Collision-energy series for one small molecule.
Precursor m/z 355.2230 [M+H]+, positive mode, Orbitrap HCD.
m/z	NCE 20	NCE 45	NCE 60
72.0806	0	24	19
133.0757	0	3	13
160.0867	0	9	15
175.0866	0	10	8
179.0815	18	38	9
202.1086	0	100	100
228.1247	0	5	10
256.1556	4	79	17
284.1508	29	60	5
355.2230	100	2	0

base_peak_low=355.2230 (C19H27N6O+); base_peak_high=202.1086 (C10H12N5+)
1. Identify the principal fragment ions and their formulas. 284.1508 C15H18N5O+; 256.1556 C14H18N5+; 228.1247 C12H14N5+; 202.1086 C10H12N5+; 160.0867 C9H10N3+; 133.0757 C8H9N2+; 72.0806 C4H10N+
2. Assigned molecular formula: C19H26N6O
3. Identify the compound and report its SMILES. Cc1cc(C)n(-c2cncc(N3CCC(C(=O)N4CCCC4)CC3)n2)n1
